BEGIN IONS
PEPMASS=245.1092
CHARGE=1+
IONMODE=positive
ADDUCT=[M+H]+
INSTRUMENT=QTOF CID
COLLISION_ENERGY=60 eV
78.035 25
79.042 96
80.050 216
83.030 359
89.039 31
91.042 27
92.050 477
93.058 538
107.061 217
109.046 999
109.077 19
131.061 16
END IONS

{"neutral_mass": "244.1012", "precursor_ion": "C14H14FN2O+", "fragments": "109.046 C7H6F+, 89.039 C7H5+, 79.042 C5H5N+", "diagnostic_ions": "109.046 = fluorobenzyl", "formula": "C14H13FN2O", "rdbe": "9", "groups": "amide, benzene ring, pyridine, aryl fluoride", "smiles": "O=C(Cc1ccc(F)cc1)NCc1cccnc1"}
